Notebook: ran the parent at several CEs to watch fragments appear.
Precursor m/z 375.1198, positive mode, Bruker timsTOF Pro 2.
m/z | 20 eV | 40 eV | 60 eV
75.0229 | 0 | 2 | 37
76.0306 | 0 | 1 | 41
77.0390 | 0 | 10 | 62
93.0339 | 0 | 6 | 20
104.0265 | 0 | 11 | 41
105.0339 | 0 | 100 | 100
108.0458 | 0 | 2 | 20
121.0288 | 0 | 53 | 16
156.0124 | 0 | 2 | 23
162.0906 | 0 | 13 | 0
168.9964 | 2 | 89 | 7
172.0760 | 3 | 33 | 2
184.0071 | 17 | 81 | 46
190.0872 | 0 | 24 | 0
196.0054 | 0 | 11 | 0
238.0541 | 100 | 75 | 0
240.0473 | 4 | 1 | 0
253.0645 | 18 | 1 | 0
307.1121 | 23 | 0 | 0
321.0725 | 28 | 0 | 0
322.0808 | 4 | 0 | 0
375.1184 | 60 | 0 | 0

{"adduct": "[M+H]+", "formula": "C16H20F2N2O4S", "smiles": "O=C(c1cccc(S(=O)(=O)NCC2CC2)c1)N1CCC(OC(F)F)C1", "name": "N-(cyclopropylmethyl)-3-[(3S)-3-(difluoromethoxy)pyrrolidine-1-carbonyl]benzene-1-sulfonamide"}
